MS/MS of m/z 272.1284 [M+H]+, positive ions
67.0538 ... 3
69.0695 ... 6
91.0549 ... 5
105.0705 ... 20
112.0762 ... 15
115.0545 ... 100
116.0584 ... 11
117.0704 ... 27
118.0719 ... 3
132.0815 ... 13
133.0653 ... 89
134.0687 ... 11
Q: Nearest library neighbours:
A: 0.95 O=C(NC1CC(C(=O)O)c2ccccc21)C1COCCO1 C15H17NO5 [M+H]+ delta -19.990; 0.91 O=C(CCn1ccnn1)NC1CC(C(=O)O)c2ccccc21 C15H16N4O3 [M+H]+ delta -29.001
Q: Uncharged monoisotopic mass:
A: 271.1208
Q: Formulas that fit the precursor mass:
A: C16H17NO3 (+1.0 ppm), C11H20F3NOS (-2.4 ppm), C10H23Cl2N3O (-2.6 ppm), C9H14FN7O2 (+6.7 ppm); 21 CHNOPSFCl formulas within 10 ppm
Q: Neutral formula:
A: C16H17NO3
Q: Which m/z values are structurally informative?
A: 91.0549 = benzyl/tropylium
Q: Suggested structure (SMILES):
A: O=C(NC1CC(C(=O)O)c2ccccc21)C1CC=CC1
Q: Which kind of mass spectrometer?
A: Bruker timsTOF Pro 2
Q: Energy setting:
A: 40 eV
Q: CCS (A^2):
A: 159.8
